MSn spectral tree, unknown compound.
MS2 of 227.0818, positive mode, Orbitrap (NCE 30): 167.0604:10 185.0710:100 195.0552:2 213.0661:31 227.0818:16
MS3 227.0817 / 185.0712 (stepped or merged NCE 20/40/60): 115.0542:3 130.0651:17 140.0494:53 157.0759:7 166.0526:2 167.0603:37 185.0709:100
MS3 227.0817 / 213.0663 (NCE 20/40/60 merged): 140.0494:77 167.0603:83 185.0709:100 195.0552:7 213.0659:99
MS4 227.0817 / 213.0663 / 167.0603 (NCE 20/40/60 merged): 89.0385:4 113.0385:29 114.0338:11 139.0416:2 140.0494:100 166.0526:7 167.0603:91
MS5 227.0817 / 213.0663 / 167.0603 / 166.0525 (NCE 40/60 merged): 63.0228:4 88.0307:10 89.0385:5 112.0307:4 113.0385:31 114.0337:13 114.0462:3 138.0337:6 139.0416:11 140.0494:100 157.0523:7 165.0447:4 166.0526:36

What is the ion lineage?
C13H11N2O2+, minus C2H2O gives C11H9N2O+
C13H11N2O2+, minus CH2 gives C12H9N2O2+, minus CH2O2 gives C11H7N2+, minus H gives C11H6N2+
adduct	[M+H]+
formula	C13H10N2O2
name	Methyl 9H-pyrido(3,4-b)indole-1-carboxylate
smiles	COC(=O)c1nccc2c1[nH]c1ccccc12
main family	Simaroubaceae
